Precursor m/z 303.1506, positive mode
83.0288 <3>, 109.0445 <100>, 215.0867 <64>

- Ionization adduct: [M+H]+
- Formula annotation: C17H19FN2O2
- How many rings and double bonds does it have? 9
- SMILES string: CC(NCc1ccc(OCc2cccc(F)c2)cc1)C(N)=O
- Title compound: Safinamide
- Instrument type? Orbitrap ID-X
- Which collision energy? NCE 15/20/60 merged
